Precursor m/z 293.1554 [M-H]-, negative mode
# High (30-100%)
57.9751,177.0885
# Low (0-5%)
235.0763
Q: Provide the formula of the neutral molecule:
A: C13H22N6S
Q: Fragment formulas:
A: 235.0763 C9H11N6S-
Q: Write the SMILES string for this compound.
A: CCCNc1nc(SCCC)nc2c1cnn2CCN
Q: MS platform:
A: Orbitrap ID-X
Q: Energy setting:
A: 60% (normalized)
